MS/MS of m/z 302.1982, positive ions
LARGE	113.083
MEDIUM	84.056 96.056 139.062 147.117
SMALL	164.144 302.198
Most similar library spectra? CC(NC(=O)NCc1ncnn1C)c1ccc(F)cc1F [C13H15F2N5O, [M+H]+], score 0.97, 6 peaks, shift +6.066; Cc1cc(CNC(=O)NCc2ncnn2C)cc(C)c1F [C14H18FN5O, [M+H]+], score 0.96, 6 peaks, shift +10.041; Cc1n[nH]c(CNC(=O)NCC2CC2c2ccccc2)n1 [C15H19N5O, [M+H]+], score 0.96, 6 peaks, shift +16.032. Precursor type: [M+H]+. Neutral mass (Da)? 301.1903. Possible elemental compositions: C13H24FN5O2 (-1.6 ppm), C16H23N5O (+2.2 ppm), C14H28N3O2P (-3.3 ppm), C10H25F2N5O3 (-5.4 ppm), C13H27N5OS (-9.0 ppm); 10 CHNOPSFCl formulas within 10 ppm. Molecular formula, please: C16H23N5O. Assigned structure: Cc1cc(C)c(CCNC(=O)NCc2ncnn2C)c(C)c1. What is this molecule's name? 3-[(1-methyl-1H-1,2,4-triazol-5-yl)methyl]-1-[2-(2,4,6-trimethylphenyl)ethyl]urea. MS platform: Bruker timsTOF Pro 2. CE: 20 eV. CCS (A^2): 165.9.
